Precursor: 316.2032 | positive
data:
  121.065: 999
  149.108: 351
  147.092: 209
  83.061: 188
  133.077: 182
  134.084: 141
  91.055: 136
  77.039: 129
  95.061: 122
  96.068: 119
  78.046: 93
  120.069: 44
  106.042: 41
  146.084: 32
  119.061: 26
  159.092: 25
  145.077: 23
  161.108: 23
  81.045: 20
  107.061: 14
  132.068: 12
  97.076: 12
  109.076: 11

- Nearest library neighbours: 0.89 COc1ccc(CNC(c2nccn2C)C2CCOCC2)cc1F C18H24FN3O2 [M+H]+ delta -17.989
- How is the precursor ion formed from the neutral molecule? [M+H]+
- Which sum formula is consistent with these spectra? C18H25N3O2
- m/z 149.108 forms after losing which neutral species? C9H13NO2
- Structure, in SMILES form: COc1ccc(CNC(c2nccn2C)C2CCOCC2)cc1
- MS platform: Bruker timsTOF Pro 2
- Which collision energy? 60 eV
